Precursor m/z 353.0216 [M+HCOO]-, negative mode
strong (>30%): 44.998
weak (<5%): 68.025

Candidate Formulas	C13H10Cl2N4O (+0.7 ppm), C16H11ClF2S (-1.3 ppm), C10H9N6O2PS (-3.7 ppm); 43 CHNOPSFCl formulas within 5 ppm
Formula	C13H10Cl2N4O
Name	N-{[5-(2,5-dichlorophenyl)-2-furyl]methyl}-4H-1,2,4-triazol-4-amine
Smiles	Clc1ccc(Cl)c(-c2ccc(CNn3cnnc3)o2)c1
Instrument	Orbitrap ID-X
Collision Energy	NCE 20
